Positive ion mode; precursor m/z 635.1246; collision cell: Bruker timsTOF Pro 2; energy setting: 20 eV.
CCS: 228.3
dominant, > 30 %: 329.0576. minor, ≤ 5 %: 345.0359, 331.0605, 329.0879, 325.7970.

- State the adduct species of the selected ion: [2M+Na]+
- Calculate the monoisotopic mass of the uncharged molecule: 306.0674
- Predicted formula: C14H14N2O4S
